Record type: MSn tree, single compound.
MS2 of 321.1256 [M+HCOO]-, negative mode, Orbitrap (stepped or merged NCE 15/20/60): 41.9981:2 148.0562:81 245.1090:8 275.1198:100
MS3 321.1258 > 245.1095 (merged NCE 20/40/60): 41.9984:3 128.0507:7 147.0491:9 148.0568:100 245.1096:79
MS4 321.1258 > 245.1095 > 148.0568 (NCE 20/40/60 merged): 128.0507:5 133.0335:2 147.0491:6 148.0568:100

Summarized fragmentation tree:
C16H18FN2O4- -(C2H4O3)-> C14H14FN2O- -(C5H7NO)-> C9H7FN-
{"formula": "C15H17FN2O2", "smiles": "Cc1cc(F)cc2[nH]c(C(=O)NC3(CCO)CC3)cc12"}
